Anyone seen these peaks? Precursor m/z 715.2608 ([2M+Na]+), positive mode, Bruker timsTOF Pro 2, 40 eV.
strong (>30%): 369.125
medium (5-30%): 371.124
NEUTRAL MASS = 346.1351
FORMULA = C18H22N2O3S
PRECURSOR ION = C36H44N4NaO6S2+
